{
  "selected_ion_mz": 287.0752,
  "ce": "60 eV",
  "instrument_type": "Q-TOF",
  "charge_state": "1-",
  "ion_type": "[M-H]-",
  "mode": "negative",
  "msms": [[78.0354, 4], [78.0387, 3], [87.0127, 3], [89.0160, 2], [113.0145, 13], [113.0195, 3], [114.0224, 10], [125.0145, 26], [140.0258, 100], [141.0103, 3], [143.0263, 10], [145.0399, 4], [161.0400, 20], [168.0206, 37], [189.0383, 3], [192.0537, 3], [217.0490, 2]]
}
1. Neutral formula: C14H10F2N4O
2. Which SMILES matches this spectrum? C(=O)(Nc1ccc2[nH]c(C(F)F)nc2c1)c1cccnc1
3. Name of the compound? N-[2-(difluoromethyl)-1H-1,3-benzodiazol-5-yl]pyridine-3-carboxamide
